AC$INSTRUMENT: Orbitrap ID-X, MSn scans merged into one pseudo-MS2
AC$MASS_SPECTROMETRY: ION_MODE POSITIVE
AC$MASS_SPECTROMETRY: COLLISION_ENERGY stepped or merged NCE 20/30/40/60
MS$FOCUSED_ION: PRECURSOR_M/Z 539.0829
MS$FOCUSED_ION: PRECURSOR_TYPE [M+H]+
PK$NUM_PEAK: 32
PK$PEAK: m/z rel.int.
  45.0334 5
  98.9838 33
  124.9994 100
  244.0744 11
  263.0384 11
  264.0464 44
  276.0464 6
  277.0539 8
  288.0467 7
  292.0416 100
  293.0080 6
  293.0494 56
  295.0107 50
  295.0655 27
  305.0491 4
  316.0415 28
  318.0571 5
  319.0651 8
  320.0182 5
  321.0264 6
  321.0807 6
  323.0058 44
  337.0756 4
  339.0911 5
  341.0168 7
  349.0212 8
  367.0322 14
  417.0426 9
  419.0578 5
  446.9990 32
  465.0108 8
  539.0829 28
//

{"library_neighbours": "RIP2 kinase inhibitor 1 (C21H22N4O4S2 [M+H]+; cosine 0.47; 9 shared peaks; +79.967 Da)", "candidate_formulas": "C21H23N4O7PS2 (+1.9 ppm), C13H19F4N8O7PS (-2.8 ppm), C29H14N8S2 (-4.9 ppm); 385 CHNOPSFCl formulas within 5 ppm", "formula": "C21H23N4O7PS2", "rdbe": "13", "class": "Diazanaphthalenes / Benzodiazines", "groups": "sulfone; aniline nitrogen; phosphate; benzene ring; thiazole; pyrimidine", "smiles": "CC(C)(C)S(=O)(=O)c1cc2c(Nc3ccc4scnc4c3)ncnc2cc1OCCOP(=O)(O)O"}
